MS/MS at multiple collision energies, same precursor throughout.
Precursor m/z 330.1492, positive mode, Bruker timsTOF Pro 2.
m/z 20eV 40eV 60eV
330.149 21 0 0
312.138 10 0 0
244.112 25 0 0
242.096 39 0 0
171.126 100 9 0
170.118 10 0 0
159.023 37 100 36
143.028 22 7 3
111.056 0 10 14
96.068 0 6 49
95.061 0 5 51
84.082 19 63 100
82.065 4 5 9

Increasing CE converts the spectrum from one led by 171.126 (C9H17NO2+) to one led by 84.082 (C5H10N+).
Which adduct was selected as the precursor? [M+H]+. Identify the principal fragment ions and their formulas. 312.138 C14H22N3O3S+; 244.112 C10H18N3O2S+; 242.096 C10H16N3O2S+; 171.126 C9H17NO2+; 170.118 C9H16NO2+; 143.028 C5H7N2OS+; 96.068 C5H8N2+; 95.061 C5H7N2+. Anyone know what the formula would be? C14H23N3O4S. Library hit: 9-[(1,5-dimethyl-1H-pyrazol-4-yl)sulfonyl]-7,7-dimethyl-2,6-dioxa-9-azaspiro[4.5]decane. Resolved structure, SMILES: c1(C)c(S(=O)(=O)N2CC(C)(C)OC3(CCOC3)C2)cnn1C.
